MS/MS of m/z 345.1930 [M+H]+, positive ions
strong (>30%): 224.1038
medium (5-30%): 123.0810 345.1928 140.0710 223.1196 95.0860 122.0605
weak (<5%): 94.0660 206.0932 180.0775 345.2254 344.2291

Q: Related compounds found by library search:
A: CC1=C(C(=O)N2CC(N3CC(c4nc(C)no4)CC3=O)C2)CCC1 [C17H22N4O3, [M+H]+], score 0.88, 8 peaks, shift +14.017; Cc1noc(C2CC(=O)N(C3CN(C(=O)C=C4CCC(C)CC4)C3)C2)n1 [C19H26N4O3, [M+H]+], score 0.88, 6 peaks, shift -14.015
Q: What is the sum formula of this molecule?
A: C18H24N4O3
Q: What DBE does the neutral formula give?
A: 9
Q: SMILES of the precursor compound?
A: Cc1noc(C2CC(=O)N(C3CN(C(=O)C=C4CCCCC4)C3)C2)n1
Q: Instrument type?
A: Bruker timsTOF Pro 2
Q: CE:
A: 20/40/60 eV combined
Q: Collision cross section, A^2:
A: 187.4
